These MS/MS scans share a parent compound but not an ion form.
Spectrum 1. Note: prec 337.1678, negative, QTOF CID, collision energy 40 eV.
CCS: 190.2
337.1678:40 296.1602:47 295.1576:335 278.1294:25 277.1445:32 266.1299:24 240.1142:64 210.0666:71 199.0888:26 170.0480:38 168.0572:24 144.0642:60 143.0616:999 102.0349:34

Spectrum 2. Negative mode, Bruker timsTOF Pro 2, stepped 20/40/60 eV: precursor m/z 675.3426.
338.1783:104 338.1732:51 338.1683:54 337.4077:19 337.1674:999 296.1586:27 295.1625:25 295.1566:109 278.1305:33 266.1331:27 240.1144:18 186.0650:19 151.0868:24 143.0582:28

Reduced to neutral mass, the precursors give 338.1751 from 337.1678 as [M-H]-, 338.1749 from 675.3426 as [2M-H]-.
Question: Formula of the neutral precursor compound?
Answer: C19H22N4O2
Question: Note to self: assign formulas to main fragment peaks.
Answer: from the [2M-H]- precursor, 337.1674 C19H21N4O2-; 295.1566 C17H19N4O-; 278.1305 C17H16N3O-
Question: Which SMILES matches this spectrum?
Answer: N1(C(C)=O)CCCC1C1(NC(=O)c2cc(-c3ccccc3)[nH]n2)CC1
